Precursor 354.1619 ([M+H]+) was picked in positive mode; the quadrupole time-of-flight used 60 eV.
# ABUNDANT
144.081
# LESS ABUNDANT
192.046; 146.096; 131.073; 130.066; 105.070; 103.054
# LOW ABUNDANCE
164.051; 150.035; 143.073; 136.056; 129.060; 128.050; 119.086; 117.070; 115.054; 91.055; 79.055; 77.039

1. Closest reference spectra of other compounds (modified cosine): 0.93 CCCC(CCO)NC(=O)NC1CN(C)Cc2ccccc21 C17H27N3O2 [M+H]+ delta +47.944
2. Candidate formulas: C14H25ClF5NO (+0.4 ppm), C20H20FN3O2 (+1.9 ppm), C13H17F2N9O (+6.3 ppm), C15H23N5O3S (+7.0 ppm); 55 CHNOPSFCl formulas within 10 ppm
3. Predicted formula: C20H20FN3O2
4. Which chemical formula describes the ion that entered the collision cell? C20H21FN3O2+
5. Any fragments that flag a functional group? 77.039 = phenyl
6. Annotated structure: c12cc(C(=O)NC3CN(C)Cc4ccccc43)c(F)cc1NC(=O)CC2
